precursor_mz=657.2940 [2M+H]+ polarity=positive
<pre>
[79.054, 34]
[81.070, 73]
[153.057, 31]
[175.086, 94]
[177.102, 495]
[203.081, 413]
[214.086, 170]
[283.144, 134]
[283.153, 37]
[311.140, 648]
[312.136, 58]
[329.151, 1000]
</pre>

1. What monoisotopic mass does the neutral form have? 328.1423
2. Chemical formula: C18H20N2O4
3. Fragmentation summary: 329.151 C18H21N2O4+; 311.140 C18H19N2O3+; 283.144 C17H19N2O2+; 214.086 C13H12NO2+; 203.081 C11H11N2O2+; 177.102 C10H13N2O+; 175.086 C10H11N2O+; 81.070 C6H9+
4. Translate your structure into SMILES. CC(C)c1nc2cc(NC(=O)C3CC=CCC3C(=O)O)ccc2o1
5. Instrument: Bruker timsTOF Pro 2
6. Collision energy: 60 eV
7. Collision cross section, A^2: 246.3
